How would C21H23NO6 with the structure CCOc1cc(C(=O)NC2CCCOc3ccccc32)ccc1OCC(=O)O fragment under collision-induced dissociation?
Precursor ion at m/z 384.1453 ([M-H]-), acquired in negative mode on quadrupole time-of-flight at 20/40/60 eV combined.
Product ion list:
strong (>30%): 297.101 [C17H15NO4-] 298.108 [C17H16NO4-] 326.140 [C19H20NO4-]
medium (5-30%): 106.030 109.030 150.020
weak (<5%): 108.022 136.017 [C7H4O3-] 384.147 [C21H22NO6-]
